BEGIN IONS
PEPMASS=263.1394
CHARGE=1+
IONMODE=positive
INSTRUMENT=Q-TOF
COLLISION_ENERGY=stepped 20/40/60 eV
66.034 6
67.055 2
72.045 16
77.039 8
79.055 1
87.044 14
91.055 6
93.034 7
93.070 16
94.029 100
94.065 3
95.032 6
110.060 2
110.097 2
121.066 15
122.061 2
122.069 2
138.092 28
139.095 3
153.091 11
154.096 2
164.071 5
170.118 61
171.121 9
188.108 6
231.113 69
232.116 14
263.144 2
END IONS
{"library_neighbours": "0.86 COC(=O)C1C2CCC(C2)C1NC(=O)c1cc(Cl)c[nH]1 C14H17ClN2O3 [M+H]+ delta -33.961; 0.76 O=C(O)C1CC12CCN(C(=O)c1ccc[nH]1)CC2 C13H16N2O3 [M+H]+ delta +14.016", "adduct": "[M+H]+", "candidate_formulas": "C14H18N2O3 (+1.5 ppm), C9H18F4N2O2 (+6.4 ppm), C14H21ClF2 (+8.2 ppm); 13 CHNOPSFCl formulas within 10 ppm", "formula": "C14H18N2O3", "rdbe": "7", "groups": "ester, amide, methoxy", "name": "methyl 3-(1H-pyrrole-2-amido)bicyclo[2.2.1]heptane-2-carboxylate", "smiles": "COC(=O)C1C2CCC(C2)C1NC(=O)c1ccc[nH]1"}
